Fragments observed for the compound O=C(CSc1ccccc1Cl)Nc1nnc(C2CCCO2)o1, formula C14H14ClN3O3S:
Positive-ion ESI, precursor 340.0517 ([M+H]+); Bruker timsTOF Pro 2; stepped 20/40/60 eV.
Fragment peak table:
- TALL: 156.0774
- MEDIUM: 71.0497	156.9877	340.0524
